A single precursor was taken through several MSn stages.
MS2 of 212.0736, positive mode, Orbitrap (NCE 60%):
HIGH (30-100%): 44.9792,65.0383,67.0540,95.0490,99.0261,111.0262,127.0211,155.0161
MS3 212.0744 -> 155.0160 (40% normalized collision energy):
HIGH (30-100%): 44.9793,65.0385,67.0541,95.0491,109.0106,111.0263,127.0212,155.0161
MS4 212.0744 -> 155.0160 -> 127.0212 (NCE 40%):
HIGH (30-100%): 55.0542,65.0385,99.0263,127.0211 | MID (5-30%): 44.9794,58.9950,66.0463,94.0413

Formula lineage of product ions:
C10H14NO2S+ -(C3H7N)-> C7H7O2S+ -(CO)-> C6H7OS+
Question: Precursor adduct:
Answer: [M+H]+
Question: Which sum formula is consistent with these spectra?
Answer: C10H13NO2S
Question: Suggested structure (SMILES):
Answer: CC(C)N1Cc2cc(C(=O)O)sc2C1
